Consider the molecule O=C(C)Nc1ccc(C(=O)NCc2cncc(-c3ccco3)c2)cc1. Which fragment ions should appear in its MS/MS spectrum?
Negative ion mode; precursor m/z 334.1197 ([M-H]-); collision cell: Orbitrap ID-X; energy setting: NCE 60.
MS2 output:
41.9980=180 "CNO-";
92.0499=999 "C6H6N-";
133.0525=199 "C8H7NO-";
134.0480=132 "C7H6N2O-";
134.0603=479 "C8H8NO-"
